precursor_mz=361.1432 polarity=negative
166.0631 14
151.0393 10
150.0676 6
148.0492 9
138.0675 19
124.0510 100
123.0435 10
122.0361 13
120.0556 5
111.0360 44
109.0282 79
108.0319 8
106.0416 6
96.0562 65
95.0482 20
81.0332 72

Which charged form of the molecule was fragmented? [M-H]-
Candidate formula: C16H19FN6O3
Q: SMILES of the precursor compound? Cn1ccnc(NCC2CN(C(=O)Nc3ccncc3F)CCO2)c1=O
Instrument: Bruker timsTOF Pro 2
Collision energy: 60 eV
CCS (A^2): 193.1
